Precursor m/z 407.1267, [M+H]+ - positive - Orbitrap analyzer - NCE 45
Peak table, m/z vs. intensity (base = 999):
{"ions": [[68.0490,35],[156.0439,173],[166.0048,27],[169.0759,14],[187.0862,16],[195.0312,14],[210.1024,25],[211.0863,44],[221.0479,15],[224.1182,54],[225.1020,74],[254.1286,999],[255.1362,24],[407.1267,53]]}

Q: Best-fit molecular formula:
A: C22H19ClN4O2
Q: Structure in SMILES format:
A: c1c(C(=O)N(C)C2CN(Cc3noc4ccc(Cl)cc34)C2)ccc2ncccc12
